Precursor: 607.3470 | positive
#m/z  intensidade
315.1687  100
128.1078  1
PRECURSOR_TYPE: [2M+Na]+. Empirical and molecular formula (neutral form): C16H24N2O3. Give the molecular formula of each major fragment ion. 315.1687 C16H24N2NaO3+. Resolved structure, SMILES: c1(C(=O)N(C)CC2CC(OC)CN2C)ccccc1OC. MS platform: Bruker timsTOF Pro 2. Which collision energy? 60 eV. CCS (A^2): 232.0.
